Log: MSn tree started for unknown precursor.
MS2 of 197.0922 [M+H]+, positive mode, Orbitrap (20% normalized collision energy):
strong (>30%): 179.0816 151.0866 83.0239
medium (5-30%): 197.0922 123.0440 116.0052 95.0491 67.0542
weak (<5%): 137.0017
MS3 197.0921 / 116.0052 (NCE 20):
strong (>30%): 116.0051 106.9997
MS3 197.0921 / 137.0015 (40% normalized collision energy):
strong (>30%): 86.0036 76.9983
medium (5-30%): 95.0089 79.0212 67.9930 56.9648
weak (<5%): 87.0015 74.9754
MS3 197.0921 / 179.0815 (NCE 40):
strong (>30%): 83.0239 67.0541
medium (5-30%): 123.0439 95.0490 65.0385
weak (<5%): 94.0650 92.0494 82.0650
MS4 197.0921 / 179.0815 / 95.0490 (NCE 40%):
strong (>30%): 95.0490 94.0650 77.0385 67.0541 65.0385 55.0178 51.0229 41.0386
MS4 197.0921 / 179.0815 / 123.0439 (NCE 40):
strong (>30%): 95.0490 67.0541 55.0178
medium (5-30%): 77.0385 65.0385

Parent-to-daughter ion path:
C9H13N2O3+, minus H2O gives C9H11N2O2+, minus C3H4N2O gives C6H7O+
C9H13N2O3+, minus H2O gives C9H11N2O2+, minus C2H4N2 gives C7H7O2+
{"formula": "C9H12N2O3", "smiles": "Cc1noc(C2C(C(=O)O)C2(C)C)n1"}
